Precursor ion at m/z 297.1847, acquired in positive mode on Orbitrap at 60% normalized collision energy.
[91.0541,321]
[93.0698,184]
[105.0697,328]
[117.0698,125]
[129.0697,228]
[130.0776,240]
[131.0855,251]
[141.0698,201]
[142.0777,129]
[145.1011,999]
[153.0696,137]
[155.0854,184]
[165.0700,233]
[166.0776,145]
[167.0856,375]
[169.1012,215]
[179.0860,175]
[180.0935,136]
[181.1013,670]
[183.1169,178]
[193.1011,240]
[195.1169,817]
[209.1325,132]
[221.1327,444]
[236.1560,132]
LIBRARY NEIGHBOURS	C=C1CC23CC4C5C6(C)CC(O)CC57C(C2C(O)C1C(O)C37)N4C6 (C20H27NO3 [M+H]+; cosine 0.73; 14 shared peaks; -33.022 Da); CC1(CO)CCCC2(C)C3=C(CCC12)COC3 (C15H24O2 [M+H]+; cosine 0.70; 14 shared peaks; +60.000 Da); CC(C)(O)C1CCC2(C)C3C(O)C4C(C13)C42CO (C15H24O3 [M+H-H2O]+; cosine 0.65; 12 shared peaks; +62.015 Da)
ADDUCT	[M+H-2H2O]+
FORMULA	C20H28O4
FRAGMENTS	221.1327 C17H17+, 195.1169 C15H15+, 181.1013 C14H13+, 167.0856 C13H11+, 145.1011 C11H13+, 131.0855 C10H11+, 105.0697 C8H9+, 91.0541 C7H7+
